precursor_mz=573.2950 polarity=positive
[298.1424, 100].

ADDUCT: [2M+Na]+
FORMULA: C16H21NO3
INSTRUMENT: Bruker timsTOF Pro 2
COLLISION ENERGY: 20/40/60 eV combined
CCS: 233.7
